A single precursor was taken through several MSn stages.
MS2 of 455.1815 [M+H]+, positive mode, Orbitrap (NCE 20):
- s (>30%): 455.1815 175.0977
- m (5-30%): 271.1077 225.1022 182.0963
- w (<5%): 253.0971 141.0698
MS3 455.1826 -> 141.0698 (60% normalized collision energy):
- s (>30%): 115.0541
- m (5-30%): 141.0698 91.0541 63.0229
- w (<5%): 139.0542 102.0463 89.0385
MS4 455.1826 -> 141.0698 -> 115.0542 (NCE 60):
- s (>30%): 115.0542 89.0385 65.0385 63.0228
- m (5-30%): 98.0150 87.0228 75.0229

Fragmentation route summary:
C25H23N6O3+ -(C14H14N6O3)-> C11H9+ -(C2H2)-> C9H7+
Formula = C25H22N6O3
Smiles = Cc1nc(-c2ccc(NC(=O)CN3C(=O)NC(C)(c4ccc5ccccc5c4)C3=O)cc2)n[nH]1
